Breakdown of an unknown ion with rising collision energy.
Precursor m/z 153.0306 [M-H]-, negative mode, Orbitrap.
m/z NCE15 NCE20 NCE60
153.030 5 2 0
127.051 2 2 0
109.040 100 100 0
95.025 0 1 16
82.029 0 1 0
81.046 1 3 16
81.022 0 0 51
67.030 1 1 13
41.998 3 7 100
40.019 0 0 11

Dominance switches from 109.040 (C5H5N2O-) to 41.998 (CNO-) across the collision energy range.
Q: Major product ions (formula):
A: 109.040 C5H5N2O-; 95.025 C4H3N2O-; 81.046 C4H5N2-; 67.030 C3H3N2-; 41.998 CNO-
Q: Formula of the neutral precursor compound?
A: C6H6N2O3
Q: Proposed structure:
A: O=C(O)Cn1cnccc1=O
